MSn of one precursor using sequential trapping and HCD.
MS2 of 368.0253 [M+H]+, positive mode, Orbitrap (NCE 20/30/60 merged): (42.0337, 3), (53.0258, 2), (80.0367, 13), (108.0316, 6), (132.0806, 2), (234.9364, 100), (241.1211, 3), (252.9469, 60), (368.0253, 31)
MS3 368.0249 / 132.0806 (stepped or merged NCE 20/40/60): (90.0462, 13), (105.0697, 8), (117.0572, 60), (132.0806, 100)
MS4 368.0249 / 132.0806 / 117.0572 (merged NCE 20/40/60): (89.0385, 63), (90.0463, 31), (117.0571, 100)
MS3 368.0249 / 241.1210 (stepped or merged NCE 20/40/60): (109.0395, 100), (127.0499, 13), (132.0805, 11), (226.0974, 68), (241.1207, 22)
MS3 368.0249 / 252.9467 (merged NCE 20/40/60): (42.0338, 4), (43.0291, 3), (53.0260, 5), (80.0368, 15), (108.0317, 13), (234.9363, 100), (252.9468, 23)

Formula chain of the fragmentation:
C14H15IN3O+, minus C5H5IN2O gives C9H10N+, minus CH3 gives C8H7N+
C14H15IN3O+, minus I gives C14H15N3O+
Q: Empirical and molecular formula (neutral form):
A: C14H14IN3O
Q: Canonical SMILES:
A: CC1Cc2ccccc2N1C(=O)c1nn(C)cc1I
